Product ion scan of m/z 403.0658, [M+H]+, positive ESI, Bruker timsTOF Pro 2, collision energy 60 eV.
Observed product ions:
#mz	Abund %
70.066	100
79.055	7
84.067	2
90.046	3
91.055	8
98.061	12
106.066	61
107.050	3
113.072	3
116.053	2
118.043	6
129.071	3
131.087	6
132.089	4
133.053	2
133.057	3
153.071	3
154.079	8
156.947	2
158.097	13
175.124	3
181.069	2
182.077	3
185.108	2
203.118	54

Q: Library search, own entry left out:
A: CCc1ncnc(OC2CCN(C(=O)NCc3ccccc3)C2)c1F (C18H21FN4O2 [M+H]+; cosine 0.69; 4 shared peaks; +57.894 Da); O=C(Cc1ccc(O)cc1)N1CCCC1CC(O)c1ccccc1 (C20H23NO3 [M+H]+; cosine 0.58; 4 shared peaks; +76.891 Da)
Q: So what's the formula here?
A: C19H19BrN2O3
Q: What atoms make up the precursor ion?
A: C19H20BrN2O3+
Q: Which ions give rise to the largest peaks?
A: 203.118 C12H15N2O+; 106.066 C7H8N+; 70.066 C4H8N+
Q: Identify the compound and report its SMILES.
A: O=C1NCCCC1NC(=O)C(Oc1ccc(Br)cc1)c1ccccc1
